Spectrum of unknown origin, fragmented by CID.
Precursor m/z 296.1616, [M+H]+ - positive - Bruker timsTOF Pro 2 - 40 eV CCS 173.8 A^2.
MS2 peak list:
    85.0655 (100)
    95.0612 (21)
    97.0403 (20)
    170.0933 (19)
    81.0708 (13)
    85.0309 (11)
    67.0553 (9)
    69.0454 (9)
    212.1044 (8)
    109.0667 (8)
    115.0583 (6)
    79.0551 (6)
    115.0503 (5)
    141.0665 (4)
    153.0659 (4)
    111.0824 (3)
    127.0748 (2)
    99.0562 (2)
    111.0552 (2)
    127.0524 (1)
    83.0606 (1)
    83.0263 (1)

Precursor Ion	C14H22N3O4+
Formula	C14H21N3O4
Rdbe	6
Smiles	Cc1noc(COC2CN(C(=O)CC3CCCCO3)C2)n1
